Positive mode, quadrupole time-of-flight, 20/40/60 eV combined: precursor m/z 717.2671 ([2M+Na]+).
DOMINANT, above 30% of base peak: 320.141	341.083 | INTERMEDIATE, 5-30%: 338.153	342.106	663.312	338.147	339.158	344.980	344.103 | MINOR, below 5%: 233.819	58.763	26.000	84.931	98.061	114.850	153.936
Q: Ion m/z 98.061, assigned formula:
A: C5H8NO+
Q: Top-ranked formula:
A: C19H17N5O2
Q: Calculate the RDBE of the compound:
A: 14
Q: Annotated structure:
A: CC1(c2ccccc2)CC(=O)N(Cc2nnnn2-c2ccccc2)C1=O
Q: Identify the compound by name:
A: 3-methyl-3-phenyl-1-[(1-phenyl-1H-1,2,3,4-tetrazol-5-yl)methyl]pyrrolidine-2,5-dione
